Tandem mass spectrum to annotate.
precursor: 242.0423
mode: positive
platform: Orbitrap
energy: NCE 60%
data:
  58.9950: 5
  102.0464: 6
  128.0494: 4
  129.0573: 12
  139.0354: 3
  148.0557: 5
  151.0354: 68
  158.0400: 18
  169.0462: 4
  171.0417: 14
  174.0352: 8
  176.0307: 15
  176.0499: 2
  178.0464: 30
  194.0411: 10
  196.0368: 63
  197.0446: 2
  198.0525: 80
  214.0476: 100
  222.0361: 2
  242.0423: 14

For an [M+H]+ ion, the uncharged species has mass 242.0423 - 1.0073 = 241.0350 Da.
Filtering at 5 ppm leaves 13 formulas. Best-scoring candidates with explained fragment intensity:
C11H6F3NO2 -0.2 ppm, 98%
C6H12NO7P -0.5 ppm, 59%
C9H3N7O2 +0.8 ppm, 57%
C7H12ClNO6 -1.2 ppm, 57%
C6H12FN3O2S2 -2.0 ppm, 73%
m/z 129.0573 fits C11H6F3NO2 (as C9H7N+) and rules out C6H12FN3O2S2.
The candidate C11H6F3NO2 wins on explained fragment intensity; error -0.2 ppm, RDBE 8.
Assigned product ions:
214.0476 C10H7F3NO+, loss of carbon monoxide (CO)
198.0525 C10H7F3N+, loss of carbon dioxide (CO2)
196.0368 C10H5F3N+, loss of formic acid (or H2O + CO) (CH2O2)
178.0464 C10H6F2N+, loss of CHFO2
176.0307 C10H4F2N+, loss of CH3FO2
158.0400 C10H5FN+, loss of CH2F2O2
129.0573 C9H7N+, loss of C2F3O2
Candidate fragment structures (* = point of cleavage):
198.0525 *c1cncc2c(C(F)(F)F)cccc12
196.0368 *c1cncc2c(C(F)(F)F)cccc12
129.0573 *c1cncc2c(*)cccc12
Taken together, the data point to 8-(Trifluoromethyl)isoquinoline-4-carboxylic acid (C11H6F3NO2; O=C(O)c1cncc2c(C(F)(F)F)cccc12).
